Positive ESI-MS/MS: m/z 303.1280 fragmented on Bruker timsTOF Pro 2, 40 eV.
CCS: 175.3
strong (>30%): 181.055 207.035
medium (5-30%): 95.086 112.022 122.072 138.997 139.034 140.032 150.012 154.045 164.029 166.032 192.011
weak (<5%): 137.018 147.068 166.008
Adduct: [M+H]+. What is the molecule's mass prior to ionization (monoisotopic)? 302.1201. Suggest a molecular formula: C15H18N4OS. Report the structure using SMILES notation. Cn1cc(-c2csc(NC(=O)CC3=CCCCC3)n2)cn1.
